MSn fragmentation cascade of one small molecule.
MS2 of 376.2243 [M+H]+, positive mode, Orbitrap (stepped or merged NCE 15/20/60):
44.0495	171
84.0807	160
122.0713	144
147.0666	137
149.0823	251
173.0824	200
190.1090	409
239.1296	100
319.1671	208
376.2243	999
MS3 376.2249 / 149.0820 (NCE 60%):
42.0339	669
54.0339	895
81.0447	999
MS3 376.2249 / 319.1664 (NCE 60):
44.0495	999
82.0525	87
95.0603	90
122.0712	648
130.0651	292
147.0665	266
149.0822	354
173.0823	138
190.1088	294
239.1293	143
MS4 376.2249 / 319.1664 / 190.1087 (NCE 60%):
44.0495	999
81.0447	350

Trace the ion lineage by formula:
C21H26N7+, minus C3H7N gives C18H19N6+, minus C9H7N gives C9H12N5+
FORMULA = C21H25N7
CLASS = Diazinanes / Piperazines
SMILES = C1CN(C)CCN1c1cc(Nc2cc(C)[nH]n2)nc(C=Cc2ccccc2)n1
